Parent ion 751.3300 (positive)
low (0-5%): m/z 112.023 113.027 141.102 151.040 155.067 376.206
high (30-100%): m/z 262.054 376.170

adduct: [2M+H]+
formula: C19H25N3O3S
fragments: 262.054 C13H12NO3S+, 141.102 C7H13N2O+
groups: amide; methoxy; secondary amine; benzene ring; pyrrolidine; thiazole
smiles: CNCC1CCN(C(=O)c2ccc(OCc3csc(C)n3)c(OC)c2)C1
instrument: Bruker timsTOF Pro 2
collision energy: 40 eV
ccs: 273.9
